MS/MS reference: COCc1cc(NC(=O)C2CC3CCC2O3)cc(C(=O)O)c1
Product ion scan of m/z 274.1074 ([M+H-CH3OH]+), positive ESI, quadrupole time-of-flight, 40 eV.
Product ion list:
large, 30-100%: m/z 79.054 [C6H7+] / 157.063 / 103.055 [C8H7+]
medium, 5-30%: m/z 204.064 [C11H10NO3+]
